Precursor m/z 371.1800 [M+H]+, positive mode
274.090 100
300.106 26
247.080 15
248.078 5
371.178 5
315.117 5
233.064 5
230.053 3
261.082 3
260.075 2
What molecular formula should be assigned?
C19H20F2N6
Mass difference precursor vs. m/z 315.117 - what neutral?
C4H8
What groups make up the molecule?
tertiary amine, benzene ring, piperazine, pyrazole, pyrimidine, aryl fluoride
Molecular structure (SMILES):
C=C(C)CN1CCN(c2ncnc3c2cnn3-c2ccc(F)c(F)c2)CC1
Instrument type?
Bruker timsTOF Pro 2
CE:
40 eV
Collision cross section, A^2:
193.3
